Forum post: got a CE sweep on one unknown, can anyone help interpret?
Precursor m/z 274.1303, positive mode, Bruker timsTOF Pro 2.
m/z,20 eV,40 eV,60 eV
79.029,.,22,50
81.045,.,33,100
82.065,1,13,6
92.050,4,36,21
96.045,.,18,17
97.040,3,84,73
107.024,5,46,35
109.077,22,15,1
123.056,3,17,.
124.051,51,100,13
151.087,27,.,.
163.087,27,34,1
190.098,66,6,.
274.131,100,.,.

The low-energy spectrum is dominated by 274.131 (C13H16N5O2+), the high-energy spectrum by 81.045 (C4H5N2+).
- What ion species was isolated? [M+H]+
- Assigned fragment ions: 190.098 C10H12N3O+; 151.087 C8H11N2O+; 124.051 C5H6N3O+; 123.056 C6H7N2O+; 109.077 C6H9N2+; 107.024 C5H3N2O+; 96.045 C5H6NO+; 92.050 C6H6N+
- Write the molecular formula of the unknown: C13H15N5O2
- Which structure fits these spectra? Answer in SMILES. Cc1nc(C(C)(NC(=O)c2cncnc2)C2CC2)no1
